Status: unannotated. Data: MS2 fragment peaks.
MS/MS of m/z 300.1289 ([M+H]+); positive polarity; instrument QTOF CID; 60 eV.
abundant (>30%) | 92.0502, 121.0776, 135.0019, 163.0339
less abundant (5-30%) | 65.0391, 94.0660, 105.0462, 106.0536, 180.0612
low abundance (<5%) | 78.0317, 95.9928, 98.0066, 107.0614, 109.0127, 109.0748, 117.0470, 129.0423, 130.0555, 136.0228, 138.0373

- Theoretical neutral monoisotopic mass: 299.1205
- Which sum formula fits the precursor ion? C15H18N5S+
- Fragment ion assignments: 135.0019 C6H3N2S+, 121.0776 C7H9N2+, 92.0502 C6H6N+
- What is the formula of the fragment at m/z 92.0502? C6H6N+
- Which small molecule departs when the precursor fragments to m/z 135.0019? C9H15N3
- Chemical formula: C15H17N5S
- Ring/double-bond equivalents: 10
- Functional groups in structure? aniline nitrogen, pyridine, thiophene, pyrimidine
- Structure, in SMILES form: CCc1nc(NCc2ncccc2NC)c2ccsc2n1
